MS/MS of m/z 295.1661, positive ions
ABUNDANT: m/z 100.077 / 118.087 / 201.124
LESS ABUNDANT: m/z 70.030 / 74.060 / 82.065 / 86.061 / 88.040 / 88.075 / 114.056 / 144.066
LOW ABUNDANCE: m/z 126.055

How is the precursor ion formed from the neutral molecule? [M+H]+. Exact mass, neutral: 294.1580. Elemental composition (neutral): C15H22N2O4. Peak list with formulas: 201.124 C9H17N2O3+; 118.087 C5H12NO2+; 100.077 C5H10NO+. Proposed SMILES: CC(CNC(=O)N1CCOC(CO)C1)Oc1ccccc1. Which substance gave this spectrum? 2-(hydroxymethyl)-N-(2-phenoxypropyl)morpholine-4-carboxamide. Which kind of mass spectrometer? Bruker timsTOF Pro 2. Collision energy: 40 eV. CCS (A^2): 169.4.
